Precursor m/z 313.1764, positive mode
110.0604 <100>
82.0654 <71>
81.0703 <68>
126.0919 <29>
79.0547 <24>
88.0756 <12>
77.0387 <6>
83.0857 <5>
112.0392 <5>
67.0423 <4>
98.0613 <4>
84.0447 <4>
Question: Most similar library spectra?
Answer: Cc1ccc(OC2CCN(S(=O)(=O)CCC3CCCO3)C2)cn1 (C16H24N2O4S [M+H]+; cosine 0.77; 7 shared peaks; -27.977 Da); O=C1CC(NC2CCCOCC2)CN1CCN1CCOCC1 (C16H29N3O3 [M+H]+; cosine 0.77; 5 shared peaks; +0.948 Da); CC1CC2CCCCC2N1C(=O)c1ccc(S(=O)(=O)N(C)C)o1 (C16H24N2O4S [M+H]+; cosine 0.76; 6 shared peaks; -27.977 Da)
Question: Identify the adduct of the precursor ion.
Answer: [M+H]+
Question: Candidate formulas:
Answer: C21H22F2 (+0.5 ppm), C15H24N2O5 (+1.9 ppm), C18H23F3O (-3.1 ppm), C13H21FN6O2 (-6.0 ppm); 28 CHNOPSFCl formulas within 10 ppm
Question: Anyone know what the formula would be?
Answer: C15H24N2O5
Question: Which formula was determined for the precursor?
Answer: C15H25N2O5+
Question: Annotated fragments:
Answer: 126.0919 C7H12NO+, 110.0604 C6H8NO+, 88.0756 C4H10NO+, 83.0857 C6H11+, 82.0654 C5H8N+, 81.0703 C6H9+, 79.0547 C6H7+, 77.0387 C6H5+
Question: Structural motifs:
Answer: carboxylic acid, amide, lactam, methoxy
Question: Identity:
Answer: 4-[1-(2-methoxyethyl)-5-oxopyrrolidine-3-amido]cyclohexane-1-carboxylic acid
Question: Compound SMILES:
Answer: COCCN1CC(C(=O)NC2CCC(C(=O)O)CC2)CC1=O
Question: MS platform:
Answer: Bruker timsTOF Pro 2
Question: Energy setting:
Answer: 60 eV
Question: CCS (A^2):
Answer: 179.1
